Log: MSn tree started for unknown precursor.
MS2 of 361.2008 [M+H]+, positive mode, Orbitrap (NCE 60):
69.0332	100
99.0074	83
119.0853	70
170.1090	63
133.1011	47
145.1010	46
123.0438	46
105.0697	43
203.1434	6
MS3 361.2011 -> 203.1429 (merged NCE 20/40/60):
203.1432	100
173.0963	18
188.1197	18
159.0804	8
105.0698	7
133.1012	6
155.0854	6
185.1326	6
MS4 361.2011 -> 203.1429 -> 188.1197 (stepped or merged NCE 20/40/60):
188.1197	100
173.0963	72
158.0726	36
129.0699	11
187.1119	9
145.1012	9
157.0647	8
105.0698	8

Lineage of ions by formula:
C21H29O5+ -(C7H10O4)-> C14H19O+ -(CH3)-> C13H16O+
Neutral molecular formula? C21H28O5. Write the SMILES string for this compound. C12=C(OC(C)CC1=O)OC1(C)CCC3C(C)(C)C4OC4C(=O)C3(C)C1C2.
